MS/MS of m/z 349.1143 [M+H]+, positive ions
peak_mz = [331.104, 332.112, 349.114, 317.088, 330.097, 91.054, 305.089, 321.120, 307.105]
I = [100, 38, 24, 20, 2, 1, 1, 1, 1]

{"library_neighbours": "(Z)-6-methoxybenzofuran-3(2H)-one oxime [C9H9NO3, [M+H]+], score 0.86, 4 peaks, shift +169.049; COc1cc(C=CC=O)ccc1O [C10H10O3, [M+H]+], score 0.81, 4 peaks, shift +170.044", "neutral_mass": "348.1074", "formula": "C21H14F2N2O", "fragments": "332.112 C21H14F2N2+; 331.104 C21H13F2N2+; 317.088 C20H11F2N2+", "neutral_losses": "H2O (water) to 331.104", "smiles": "Cc1ccccc1-c1c2nccc(-c3ccc(F)cc3F)c2cc[n+]1[O-]", "name": "p38 MAPK-IN-1", "instrument": "Orbitrap ID-X", "collision_energy": "45% (normalized)"}
